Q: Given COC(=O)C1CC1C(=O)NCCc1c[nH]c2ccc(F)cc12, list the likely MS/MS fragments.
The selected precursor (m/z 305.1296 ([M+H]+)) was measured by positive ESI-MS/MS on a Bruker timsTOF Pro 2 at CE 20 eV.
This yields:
BEGIN PEAKS
• 127.0397;0.09
• 162.0717;1.00
• 179.0985;0.05
• 202.1022;0.02
• 216.0818;0.06
• 230.0981;0.03
• 245.1089;0.09
• 273.1041;0.05
• 288.1033;0.07
• 305.1300;0.05
END PEAKS
Collision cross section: 167.9
